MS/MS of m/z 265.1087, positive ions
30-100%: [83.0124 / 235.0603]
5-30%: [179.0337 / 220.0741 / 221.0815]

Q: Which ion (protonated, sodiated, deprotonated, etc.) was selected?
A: [M+H]+
Q: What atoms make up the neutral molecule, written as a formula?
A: C14H16O5
Q: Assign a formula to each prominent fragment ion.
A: 235.0603 C12H11O5+, 221.0815 C12H13O4+, 220.0741 C12H12O4+
Q: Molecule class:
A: Phenylpropanoids and polyketides / Coumarins and derivatives
Q: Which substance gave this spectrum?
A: 4,7,8-trimethoxy-3,5-dimethylchromen-2-one
Q: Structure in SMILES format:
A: COc1cc(C)c2c(OC)c(C)c(=O)oc2c1OC
Q: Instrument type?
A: Orbitrap ID-X
Q: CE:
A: NCE 45%
